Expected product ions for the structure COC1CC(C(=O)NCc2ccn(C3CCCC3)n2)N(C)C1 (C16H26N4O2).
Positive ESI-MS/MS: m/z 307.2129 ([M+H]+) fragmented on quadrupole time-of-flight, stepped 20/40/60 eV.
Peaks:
m/z 67.043   4%, 81.046   5%, 82.066   73%, 114.092   100%, 149.108   5%, 307.214   29%
CCS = 178.0
